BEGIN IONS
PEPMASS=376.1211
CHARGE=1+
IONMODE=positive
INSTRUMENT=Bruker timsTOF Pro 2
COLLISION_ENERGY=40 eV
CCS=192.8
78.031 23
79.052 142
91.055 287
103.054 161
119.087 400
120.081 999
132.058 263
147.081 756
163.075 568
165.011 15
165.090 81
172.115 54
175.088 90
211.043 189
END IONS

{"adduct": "[M+H]+", "formula": "C19H21NO5S", "diagnostic_ions": "120.081 = phenylalanine immonium; 91.055 = benzyl/tropylium", "smiles": "CC1(C)Cc2cc(S(=O)(=O)NC(Cc3ccccc3)C(=O)O)ccc2O1"}
